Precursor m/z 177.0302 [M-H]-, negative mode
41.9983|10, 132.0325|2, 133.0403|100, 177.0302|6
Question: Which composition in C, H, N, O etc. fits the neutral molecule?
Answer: C8H6N2O3
Question: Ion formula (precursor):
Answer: C8H5N2O3-
Question: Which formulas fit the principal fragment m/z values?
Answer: 133.0403 C7H5N2O-; 41.9983 CNO-
Question: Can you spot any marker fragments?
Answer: 41.9983 = cyanate
Question: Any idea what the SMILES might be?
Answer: O=C(O)c1cccc2[nH]c(=O)[nH]c12
Question: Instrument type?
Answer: Orbitrap ID-X, MSn scans merged into one pseudo-MS2
Question: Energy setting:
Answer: merged NCE 20/30/40/60
